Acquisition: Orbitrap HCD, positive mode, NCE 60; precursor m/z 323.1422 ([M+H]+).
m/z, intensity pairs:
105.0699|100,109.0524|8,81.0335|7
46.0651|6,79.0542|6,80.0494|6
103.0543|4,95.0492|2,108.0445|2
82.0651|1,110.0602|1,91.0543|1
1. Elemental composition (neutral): C16H22N2O3S
2. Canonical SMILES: CN(C)C(CNS(=O)(=O)CCc1ccccc1)c1ccco1
